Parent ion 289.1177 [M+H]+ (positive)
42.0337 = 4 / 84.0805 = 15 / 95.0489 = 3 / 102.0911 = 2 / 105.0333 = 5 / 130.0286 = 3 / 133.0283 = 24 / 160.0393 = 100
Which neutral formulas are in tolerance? C11H20F3O3P (+0.7 ppm), C15H16N2O4 (-2.0 ppm), C15H19ClF2O (+4.1 ppm); 17 CHNOPSFCl formulas within 5 ppm
Formula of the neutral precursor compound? C15H16N2O4
Exercise: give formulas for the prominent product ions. 160.0393 C9H6NO2+; 133.0283 C8H5O2+; 84.0805 C5H10N+
Count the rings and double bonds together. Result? 9
SMILES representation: CCC1(O)CN(C(=O)CN2C(=O)c3ccccc3C2=O)C1
Instrument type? Orbitrap ID-X
Collision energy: 60% (normalized)
